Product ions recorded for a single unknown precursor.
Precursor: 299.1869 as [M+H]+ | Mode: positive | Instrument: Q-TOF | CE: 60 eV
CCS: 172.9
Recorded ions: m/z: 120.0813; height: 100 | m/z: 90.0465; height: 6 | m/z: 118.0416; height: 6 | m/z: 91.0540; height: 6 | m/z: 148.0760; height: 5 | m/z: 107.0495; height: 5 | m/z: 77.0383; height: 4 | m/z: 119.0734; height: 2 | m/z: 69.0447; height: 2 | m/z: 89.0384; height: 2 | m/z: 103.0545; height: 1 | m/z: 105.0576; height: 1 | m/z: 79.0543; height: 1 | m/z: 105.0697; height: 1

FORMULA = C17H22N4O
SMILES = CNC(=O)c1ccc(CN2CCCCC2c2ncc[nH]2)cc1
